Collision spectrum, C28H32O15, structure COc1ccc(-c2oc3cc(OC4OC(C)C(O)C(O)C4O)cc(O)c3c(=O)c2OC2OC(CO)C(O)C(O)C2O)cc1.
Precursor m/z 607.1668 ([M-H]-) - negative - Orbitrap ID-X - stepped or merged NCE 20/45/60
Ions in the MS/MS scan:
	227.0342 <29>
	255.0284 <291>
	283.0232 <1000>
	284.0311 <63>
	298.0464 <675>
	299.0542 <130>
	607.1658 <35>
